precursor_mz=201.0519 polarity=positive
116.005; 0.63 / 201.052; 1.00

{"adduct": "[M+Na]+", "candidate_formulas": "C8H12F2S (-0.6 ppm), C10H10O3 (-1.8 ppm), C5H11ClN4O (+3.0 ppm)", "formula": "C10H10O3", "precursor_ion": "C10H10NaO3+", "rdbe": "6", "instrument": "Orbitrap ID-X", "collision_energy": "merged NCE 15/20/60"}
